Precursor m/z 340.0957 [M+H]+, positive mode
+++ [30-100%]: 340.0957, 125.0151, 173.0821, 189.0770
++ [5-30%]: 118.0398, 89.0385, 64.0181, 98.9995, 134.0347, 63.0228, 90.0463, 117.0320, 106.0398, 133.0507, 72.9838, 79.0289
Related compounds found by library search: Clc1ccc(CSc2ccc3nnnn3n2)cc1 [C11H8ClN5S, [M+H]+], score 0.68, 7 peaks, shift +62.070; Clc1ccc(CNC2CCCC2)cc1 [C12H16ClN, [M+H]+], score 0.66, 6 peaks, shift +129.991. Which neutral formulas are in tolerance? C16H14N5O2P (-0.3 ppm), C17H14ClN5O (-0.8 ppm), C13H20F2NO3PS (+4.3 ppm), C11H18FN3O6S (-4.8 ppm); 43 CHNOPSFCl formulas within 5 ppm. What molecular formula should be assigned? C17H14ClN5O. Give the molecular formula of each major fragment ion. 125.0151 C7H6Cl+; 118.0398 C6H4N3+; 89.0385 C7H5+. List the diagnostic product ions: 125.0151 = chlorobenzyl. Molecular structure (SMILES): CCc1nnc2ccc(-c3noc(Cc4cccc(Cl)c4)n3)cn12. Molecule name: 5-[(3-CHLOROPHENYL)METHYL]-3-{3-ETHYL-[1,2,4]TRIAZOLO[4,3-A]PYRIDIN-6-YL}-1,2,4-OXADIAZOLE. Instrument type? Orbitrap ID-X, MSn scans merged into one pseudo-MS2. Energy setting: NCE 20/40/60 merged.
